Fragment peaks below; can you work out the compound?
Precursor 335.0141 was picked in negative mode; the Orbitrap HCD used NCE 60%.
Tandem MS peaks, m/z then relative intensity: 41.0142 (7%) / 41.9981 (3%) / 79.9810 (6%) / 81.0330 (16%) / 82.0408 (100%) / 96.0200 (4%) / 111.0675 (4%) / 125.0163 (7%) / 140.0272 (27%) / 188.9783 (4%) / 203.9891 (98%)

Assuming [M+Cl]-, what neutral mass results? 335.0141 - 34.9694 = 300.0447 Da.
formula_candidates=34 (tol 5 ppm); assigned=C11H13ClN4O2S; error=-0.3 ppm; rdbe=7
The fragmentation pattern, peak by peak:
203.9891 C7H7ClNO2S-, loss of C4H6ClN3
188.9783 C7H6ClO2S-, loss of C4H7ClN4
125.0163 C7H6Cl-, loss of C4H7ClN4O2S
111.0675 C4H7N4-, loss of C7H6Cl2O2S
82.0408 C3H4N3-, loss of C8H9Cl2NO2S
81.0330 C3H3N3-, loss of C8H10Cl2NO2S
79.9810 H2NO2S-, loss of C11H11Cl2N3
Explained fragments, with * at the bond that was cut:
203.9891 *NS(=O)(=O)c1cc(Cl)ccc1C
188.9783 *S(=O)(=O)c1cc(Cl)ccc1C
125.0163 *c1cc(Cl)ccc1C
111.0675 *NCCc1ncn[nH]1
Solution: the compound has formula C11H13ClN4O2S and SMILES Cc1ccc(Cl)cc1S(=O)(=O)NCCc1ncn[nH]1.
